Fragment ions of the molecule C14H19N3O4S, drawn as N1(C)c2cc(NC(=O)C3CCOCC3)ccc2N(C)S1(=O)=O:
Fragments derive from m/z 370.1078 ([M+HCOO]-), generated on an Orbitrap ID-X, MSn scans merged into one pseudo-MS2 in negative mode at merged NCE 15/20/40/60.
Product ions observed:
mass = [44.9978,83.0502,111.0453,131.0489,132.0567,133.0646,148.0881,158.0360,172.0518,244.1092,260.1400,324.1015]
ab = [4,2,5,4,20,6,52,7,3,22,100,39]
annotation = ["","C5H7O-","C6H7O2-","","","","C8H10N3-","","","C13H14N3O2-","C14H18N3O2-","C14H18N3O4S-"]
